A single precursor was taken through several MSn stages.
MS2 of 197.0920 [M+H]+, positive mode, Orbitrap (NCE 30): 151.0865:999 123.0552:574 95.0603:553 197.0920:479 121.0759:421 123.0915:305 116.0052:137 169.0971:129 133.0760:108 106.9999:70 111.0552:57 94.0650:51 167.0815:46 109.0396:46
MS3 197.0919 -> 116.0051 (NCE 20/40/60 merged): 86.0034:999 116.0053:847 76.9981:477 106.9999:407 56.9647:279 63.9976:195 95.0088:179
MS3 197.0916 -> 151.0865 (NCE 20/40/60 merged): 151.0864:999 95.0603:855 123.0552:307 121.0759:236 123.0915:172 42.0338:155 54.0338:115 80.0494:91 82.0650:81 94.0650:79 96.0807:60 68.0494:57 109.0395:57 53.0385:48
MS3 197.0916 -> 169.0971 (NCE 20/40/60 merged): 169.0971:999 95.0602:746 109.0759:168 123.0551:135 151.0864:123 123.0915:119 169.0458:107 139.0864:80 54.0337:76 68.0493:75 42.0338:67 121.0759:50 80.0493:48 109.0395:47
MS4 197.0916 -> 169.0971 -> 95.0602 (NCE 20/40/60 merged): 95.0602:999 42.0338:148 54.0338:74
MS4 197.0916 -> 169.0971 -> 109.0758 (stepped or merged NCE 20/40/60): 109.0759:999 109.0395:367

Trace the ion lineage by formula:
C9H13N2O3+ -(CH2O2)-> C8H11N2O+
C9H13N2O3+ -(CO)-> C8H13N2O2+ -(C3H6O2)-> C5H7N2+
C9H13N2O3+ -(CO)-> C8H13N2O2+ -(C2H4O2)-> C6H9N2+
Composition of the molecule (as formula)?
C9H12N2O3
Give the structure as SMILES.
n1cc(C2CCOC2C(=O)O)cn1C
